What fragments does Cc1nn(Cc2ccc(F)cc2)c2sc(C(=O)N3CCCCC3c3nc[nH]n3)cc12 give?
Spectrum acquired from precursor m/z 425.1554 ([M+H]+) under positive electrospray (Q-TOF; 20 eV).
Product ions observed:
large (> 30 %) at m/z 179.0935 [C8H11N4O+]	247.0705 [C13H12FN2S+]	273.0498 [C14H10FN2OS+]	425.1559 [C21H22FN6OS+].
medium (5–30 %) at m/z 275.0475.
small (≤ 5 %) at m/z 109.0450 [C7H6F+]	249.0677.
Collision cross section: 200.1
